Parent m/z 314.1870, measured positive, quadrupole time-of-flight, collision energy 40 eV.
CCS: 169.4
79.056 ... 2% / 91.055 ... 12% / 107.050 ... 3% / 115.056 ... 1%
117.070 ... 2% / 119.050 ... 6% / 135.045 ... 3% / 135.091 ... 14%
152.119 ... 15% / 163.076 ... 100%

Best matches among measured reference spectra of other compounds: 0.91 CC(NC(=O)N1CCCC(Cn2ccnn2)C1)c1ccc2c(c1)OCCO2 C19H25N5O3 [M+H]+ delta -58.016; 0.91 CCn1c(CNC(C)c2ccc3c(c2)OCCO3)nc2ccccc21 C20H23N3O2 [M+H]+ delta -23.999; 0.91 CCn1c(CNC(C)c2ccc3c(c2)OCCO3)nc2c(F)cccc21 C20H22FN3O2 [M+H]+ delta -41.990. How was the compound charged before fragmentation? [M+H]+. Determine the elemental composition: C18H23N3O2. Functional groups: secondary amine, benzene ring, imidazole. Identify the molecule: [1-(2,3-dihydro-1,4-benzodioxin-6-yl)ethyl]({5H,6H,7H,8H-imidazo[1,2-a]pyridin-7-yl}methyl)amine. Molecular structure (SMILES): CC(NCC1CCn2ccnc2C1)c1ccc2c(c1)OCCO2.
